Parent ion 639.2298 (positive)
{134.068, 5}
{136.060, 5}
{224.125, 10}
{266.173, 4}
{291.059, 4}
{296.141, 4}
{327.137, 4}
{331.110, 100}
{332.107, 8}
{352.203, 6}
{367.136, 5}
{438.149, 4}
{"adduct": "[2M+Na]+", "neutral_mass": "308.1195", "formula": "C15H20N2O3S", "precursor_ion": "C30H40N4NaO6S2+", "rdbe": "7", "smiles": "CC1(C)CCN(S(=O)(=O)c2ccc3c(c2)C(=O)NCC3)C1", "instrument": "Bruker timsTOF Pro 2", "collision_energy": "40 eV", "ccs": "246.5"}
